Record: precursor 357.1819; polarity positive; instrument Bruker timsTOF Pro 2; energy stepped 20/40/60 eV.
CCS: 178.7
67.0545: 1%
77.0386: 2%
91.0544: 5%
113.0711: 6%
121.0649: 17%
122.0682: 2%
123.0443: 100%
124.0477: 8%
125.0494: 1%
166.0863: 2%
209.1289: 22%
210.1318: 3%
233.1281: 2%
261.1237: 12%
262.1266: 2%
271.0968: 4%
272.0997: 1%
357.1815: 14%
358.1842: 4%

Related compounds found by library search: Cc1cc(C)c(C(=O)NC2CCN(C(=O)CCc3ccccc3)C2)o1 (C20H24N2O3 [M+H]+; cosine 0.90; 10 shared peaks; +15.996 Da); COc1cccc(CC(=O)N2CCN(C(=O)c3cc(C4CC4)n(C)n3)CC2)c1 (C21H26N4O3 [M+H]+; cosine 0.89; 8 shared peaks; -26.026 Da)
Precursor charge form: [M+H]+
What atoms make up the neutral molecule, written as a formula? C20H24N2O4
Connectivity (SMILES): COc1cccc(CC(=O)N2CCN(C(=O)c3oc(C)cc3C)CC2)c1
